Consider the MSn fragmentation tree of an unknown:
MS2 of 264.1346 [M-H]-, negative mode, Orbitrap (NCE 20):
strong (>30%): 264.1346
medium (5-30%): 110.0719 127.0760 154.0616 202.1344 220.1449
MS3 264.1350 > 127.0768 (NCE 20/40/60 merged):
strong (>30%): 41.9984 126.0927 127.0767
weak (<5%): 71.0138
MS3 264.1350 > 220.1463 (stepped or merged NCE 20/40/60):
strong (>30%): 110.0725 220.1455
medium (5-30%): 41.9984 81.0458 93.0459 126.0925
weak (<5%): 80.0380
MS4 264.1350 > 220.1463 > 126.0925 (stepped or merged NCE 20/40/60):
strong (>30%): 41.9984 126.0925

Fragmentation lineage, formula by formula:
C13H18N3O3- -(CO2)-> C12H18N3O- -(C5H6N2)-> C7H12NO-
Formula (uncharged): C13H19N3O3. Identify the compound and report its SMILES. CC1(C)CC(C(=O)NC(Cc2cnc[nH]2)C(=O)O)C1.
